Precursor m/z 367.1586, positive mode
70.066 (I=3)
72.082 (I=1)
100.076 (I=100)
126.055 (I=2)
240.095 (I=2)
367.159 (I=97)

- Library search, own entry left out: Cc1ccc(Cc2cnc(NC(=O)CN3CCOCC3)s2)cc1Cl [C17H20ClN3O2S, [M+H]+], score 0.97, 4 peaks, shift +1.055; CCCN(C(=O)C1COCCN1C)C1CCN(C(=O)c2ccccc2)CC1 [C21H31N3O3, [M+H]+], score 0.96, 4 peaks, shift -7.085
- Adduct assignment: [M+H]+
- Deduce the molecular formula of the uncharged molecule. C17H20F2N4O3
- Fragment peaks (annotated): 100.076 C5H10NO+
- Do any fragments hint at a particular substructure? 100.076 = methylene-morpholinium
- Identify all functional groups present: tertiary amine; aniline nitrogen; benzene ring; morpholine; aryl fluoride
- Molecular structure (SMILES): O1CCN(c2c(F)cc(-c3noc(C4CN(C)CCO4)n3)cc2F)CC1
- Which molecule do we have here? 2-{3-[3,5-difluoro-4-(morpholin-4-yl)phenyl]-1,2,4-oxadiazol-5-yl}-4-methylmorpholine
- MS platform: Bruker timsTOF Pro 2
- Energy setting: 20 eV
- Collision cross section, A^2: 201.4
